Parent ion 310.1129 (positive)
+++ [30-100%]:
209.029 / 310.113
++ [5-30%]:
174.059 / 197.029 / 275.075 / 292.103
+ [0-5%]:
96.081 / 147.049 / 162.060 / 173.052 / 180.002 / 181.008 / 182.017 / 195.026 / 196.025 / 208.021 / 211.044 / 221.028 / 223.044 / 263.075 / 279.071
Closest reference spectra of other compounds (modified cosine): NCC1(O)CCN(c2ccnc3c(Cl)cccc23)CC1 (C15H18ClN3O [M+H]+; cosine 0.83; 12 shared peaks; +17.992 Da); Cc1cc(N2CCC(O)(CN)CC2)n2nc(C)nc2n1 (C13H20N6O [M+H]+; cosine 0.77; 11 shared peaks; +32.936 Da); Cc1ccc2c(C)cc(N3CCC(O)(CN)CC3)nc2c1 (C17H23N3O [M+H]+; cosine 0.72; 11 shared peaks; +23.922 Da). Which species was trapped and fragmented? [M+H]+. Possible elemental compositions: C9H19ClF3N3O3 (-3.5 ppm), C15H17ClFN3O (+3.9 ppm), C13H21F2NOS2 (+7.6 ppm); 40 CHNOPSFCl formulas within 10 ppm. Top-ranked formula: C15H17ClFN3O. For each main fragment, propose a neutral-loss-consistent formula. 292.103 C15H16ClFN3+, 275.075 C15H13ClFN2+, 209.029 C10H7ClFN2+, 197.029 C9H7ClFN2+, 174.059 C10H7FN2+. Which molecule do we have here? 4-(aminomethyl)-1-(6-chloro-7-fluoroquinolin-4-yl)piperidin-4-ol. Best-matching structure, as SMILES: NCC1(O)CCN(c2ccnc3cc(F)c(Cl)cc23)CC1. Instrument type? Bruker timsTOF Pro 2. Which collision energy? 20/40/60 eV combined.
